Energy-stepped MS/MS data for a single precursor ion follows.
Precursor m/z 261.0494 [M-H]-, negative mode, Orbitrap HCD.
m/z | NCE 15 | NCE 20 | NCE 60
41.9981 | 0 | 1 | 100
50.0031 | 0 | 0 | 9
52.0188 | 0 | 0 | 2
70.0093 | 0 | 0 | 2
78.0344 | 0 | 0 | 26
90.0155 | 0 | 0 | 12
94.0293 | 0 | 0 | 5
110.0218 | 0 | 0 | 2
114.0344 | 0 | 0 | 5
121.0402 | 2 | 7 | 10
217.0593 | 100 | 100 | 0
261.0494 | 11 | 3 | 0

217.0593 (C9H8F3N2O-) rules the low-energy spectrum, and 41.9981 (CNO-) rules the high-energy one.
1. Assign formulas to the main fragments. 217.0593 C9H8F3N2O-, 90.0155 C3H2F2N-, 78.0344 C5H4N-, 41.9981 CNO-
2. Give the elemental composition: C10H9F3N2O3
3. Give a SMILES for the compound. O=C(O)c1cccc(C(=O)NCCC(F)(F)F)n1
